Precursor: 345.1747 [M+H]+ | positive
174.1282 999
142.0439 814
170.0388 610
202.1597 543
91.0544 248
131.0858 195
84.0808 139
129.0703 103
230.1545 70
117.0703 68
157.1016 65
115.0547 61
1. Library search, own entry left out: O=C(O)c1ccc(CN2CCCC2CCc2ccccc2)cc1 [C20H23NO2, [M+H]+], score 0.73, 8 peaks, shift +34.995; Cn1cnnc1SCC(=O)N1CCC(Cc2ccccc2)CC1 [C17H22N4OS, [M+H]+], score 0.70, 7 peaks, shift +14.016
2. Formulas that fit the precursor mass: C18H24N4OS (+1.0 ppm), C10H20N10O4 (+1.5 ppm), C18H21FN4O2 (+7.5 ppm), C14H26F2O7 (+8.0 ppm); 50 CHNOPSFCl formulas within 10 ppm
3. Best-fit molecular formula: C18H24N4OS
4. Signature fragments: 91.0544 = benzyl/tropylium, 84.0808 = tetrahydropyridinium (piperidine type)
5. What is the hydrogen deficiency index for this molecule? 9
6. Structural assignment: CC(Sc1nncn1C)C(=O)N1CCCCC1Cc1ccccc1
7. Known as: 1-(2-benzylpiperidin-1-yl)-2-[(4-methyl-4H-1,2,4-triazol-3-yl)sulfanyl]propan-1-one
8. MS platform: Bruker timsTOF Pro 2
9. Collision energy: 40 eV
10. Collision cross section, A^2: 179.0
